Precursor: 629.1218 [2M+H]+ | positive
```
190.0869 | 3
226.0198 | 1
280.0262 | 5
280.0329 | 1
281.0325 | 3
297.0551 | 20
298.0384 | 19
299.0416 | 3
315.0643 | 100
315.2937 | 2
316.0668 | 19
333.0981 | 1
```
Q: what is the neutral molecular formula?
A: C12H14N2O6S
Q: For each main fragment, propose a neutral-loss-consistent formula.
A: 315.0643 C12H15N2O6S+; 298.0384 C12H12NO6S+
Q: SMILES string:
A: COc1ccc(S(N)(=O)=O)cc1NC(=O)C1CC1C(=O)O
Q: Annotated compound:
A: 2-[(2-methoxy-5-sulfamoylphenyl)carbamoyl]cyclopropane-1-carboxylic acid
Q: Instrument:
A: Bruker timsTOF Pro 2
Q: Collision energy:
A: 20 eV
Q: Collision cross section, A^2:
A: 232.9
